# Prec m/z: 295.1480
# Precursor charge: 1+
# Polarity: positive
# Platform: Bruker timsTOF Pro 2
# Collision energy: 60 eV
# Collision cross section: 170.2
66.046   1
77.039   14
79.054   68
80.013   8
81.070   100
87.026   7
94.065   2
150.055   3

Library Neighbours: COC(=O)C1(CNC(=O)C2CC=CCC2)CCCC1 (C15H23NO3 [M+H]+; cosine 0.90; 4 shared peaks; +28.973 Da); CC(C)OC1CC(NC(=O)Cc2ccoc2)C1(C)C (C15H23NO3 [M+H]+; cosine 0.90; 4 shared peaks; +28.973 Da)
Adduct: [M+H]+
Formula: C15H22N2O2S
Precursor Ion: C15H23N2O2S+
Fragments: 81.070 C6H9+, 79.054 C6H7+, 77.039 C6H5+
Smiles: CSC1CCCCC1NC(=O)c1onc2c1CCCC2
